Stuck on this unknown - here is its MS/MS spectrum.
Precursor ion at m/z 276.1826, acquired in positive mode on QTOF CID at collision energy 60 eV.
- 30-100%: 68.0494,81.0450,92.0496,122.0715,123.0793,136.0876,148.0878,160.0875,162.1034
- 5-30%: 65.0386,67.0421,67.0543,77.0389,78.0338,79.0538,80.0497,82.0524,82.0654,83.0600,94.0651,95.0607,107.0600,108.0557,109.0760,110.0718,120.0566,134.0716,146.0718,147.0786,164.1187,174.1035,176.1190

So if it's [M+H]+, the molecule itself is 276.1826 - 1.0073 = 275.1753 Da.
Got 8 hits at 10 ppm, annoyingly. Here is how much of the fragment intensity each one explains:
C11H22FN5O2 -1.6 ppm, 38%
C14H21N5O +2.6 ppm, 100%
C12H26N3O2P -3.4 ppm, 38%
C11H25N5OS -9.7 ppm, 38%
Final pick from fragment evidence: C14H21N5O, at +2.6 ppm, RDBE 7.
Sub-formulas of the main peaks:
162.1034 C9H12N3+, loss of C5H10N2O
160.0875 C9H10N3+, loss of C5H12N2O
148.0878 C8H10N3+, loss of C6H12N2O
136.0876 C7H10N3+, loss of C7H12N2O
68.0494 C4H6N+, loss of C10H16N4O
Formula C14H21N5O - structure C=CCNC(=O)N1CCCC(c2n[nH]c(C3CC3)n2)C1.
